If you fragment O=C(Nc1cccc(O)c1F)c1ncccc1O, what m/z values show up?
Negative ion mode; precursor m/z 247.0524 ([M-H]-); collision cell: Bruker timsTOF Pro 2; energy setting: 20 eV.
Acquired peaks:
strong (>30%): 227.0457 247.0517
medium (5-30%): 126.0355 183.0571
weak (<5%): 198.0421
CCS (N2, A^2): 158.9
